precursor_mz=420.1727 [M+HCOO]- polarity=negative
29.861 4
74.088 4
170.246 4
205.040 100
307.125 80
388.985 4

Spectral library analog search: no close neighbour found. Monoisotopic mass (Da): 375.1747. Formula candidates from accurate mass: C23H22FN3O (-0.5 ppm), C10H30ClN9S2 (-2.4 ppm), C14H29Cl2F2N5 (-6.2 ppm), C12H28Cl2FN7O (+7.6 ppm); 67 CHNOPSFCl formulas within 10 ppm. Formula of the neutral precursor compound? C23H22FN3O. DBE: 14. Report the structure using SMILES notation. c1cccc2c1c(C(=O)N(Cc1ccc(F)cc1)C1CC1)cn2CCCC#N. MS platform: Bruker timsTOF Pro 2. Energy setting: 40 eV. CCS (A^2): 203.4.
